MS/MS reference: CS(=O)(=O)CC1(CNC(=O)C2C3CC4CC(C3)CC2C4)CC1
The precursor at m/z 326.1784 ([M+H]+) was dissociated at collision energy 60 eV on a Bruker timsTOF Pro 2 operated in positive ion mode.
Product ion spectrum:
MZ | Abund | annotation
:--- | :--- | :---
65.039 | 0.027 | C5H5+
67.054 | 0.190 | C5H7+
77.039 | 0.118 | 
79.054 | 0.223 | C6H7+
81.001 | 0.020 | CH5O2S+
81.070 | 0.123 | C6H9+
91.054 | 0.096 | 
93.070 | 0.410 | C7H9+
107.086 | 0.233 | C8H11+
135.117 | 1.000 | C10H15+
CCS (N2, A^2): 174.4
